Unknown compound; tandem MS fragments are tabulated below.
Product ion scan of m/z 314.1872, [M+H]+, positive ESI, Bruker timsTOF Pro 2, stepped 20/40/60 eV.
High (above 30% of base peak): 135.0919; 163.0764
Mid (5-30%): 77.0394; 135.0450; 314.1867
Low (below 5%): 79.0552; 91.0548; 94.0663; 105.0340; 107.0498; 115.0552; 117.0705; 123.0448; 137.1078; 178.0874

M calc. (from [M+H]+): 314.1872 - 1.0073 = 313.1799 Da
Mass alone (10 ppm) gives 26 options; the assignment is C18H23N3O2, error +2.9 ppm, RDBE 9.
Product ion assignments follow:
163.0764 C10H11O2+, loss of C8H13N3
137.1078 C8H13N2+, loss of C10H11NO2
135.0919 C8H11N2+, loss of C10H13NO2
135.0450 C8H7O2+, loss of C10H17N3
107.0498 C7H7O+, loss of C11H17N3O
94.0663 C6H8N+, loss of C12H16N2O2
77.0394 C6H5+, loss of C12H19N3O2; phenyl
It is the C18H23N3O2 compound drawn as Cc1ncc(C(C)NCc2cccc3c2OCCCO3)c(C)n1.
